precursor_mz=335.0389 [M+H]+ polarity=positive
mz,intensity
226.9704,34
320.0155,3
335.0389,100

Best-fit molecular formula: C15H15BrN2O2. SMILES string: COc1c(C)cc(Br)cc1C(=O)NCc1cccnc1. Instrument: Orbitrap ID-X. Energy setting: NCE 20.
